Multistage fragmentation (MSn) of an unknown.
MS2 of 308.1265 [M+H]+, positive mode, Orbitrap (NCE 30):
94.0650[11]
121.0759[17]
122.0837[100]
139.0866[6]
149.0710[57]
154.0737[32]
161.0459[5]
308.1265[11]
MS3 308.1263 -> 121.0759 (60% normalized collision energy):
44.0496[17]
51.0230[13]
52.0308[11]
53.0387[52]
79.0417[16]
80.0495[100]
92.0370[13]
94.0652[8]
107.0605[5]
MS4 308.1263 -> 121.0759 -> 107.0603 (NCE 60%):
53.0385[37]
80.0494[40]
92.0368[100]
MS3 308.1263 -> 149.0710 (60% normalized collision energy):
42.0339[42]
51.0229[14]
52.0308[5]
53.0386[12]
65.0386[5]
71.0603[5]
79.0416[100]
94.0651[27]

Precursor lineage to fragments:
C15H14N7O+ -(C8H5N5O)-> C7H9N2+ -(CH2)-> C6H7N2+
Which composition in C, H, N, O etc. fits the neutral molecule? C15H13N7O
SMILES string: CN(C)c1cc(-c2nc(-c3cnc4cnccn34)no2)ccn1
Q: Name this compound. 4-(3-{imidazo[1,2-a]pyrazin-3-yl}-1,2,4-oxadiazol-5-yl)-N,N-dimethylpyridin-2-amine
